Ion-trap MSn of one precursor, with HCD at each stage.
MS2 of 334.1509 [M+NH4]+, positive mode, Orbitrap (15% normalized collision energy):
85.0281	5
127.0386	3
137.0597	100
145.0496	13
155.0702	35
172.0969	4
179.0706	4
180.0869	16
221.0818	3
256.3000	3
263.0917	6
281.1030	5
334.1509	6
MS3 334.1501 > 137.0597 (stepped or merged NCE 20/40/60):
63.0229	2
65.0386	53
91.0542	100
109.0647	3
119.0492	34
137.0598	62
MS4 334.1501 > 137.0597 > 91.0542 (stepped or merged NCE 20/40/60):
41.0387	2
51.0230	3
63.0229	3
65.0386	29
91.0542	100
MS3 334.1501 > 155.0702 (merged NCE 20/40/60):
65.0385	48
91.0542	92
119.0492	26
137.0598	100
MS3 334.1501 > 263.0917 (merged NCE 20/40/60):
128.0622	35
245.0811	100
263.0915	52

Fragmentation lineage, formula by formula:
C14H24NO8+ -(C6H15NO6)-> C8H9O2+ -(CH2O2)-> C7H7+
C14H24NO8+ -(C6H13NO5)-> C8H11O3+
C14H24NO8+ -(H9NO3)-> C14H15O5+
1. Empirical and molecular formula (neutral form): C14H20O8
2. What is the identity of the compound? 2-Hydroxy-4-(2-hydroxyethyl)phenyl-beta-D-glucopyranoside
3. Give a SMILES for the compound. OCCc1ccc(OC2OC(CO)C(O)C(O)C2O)c(O)c1
4. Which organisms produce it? Olea europaea
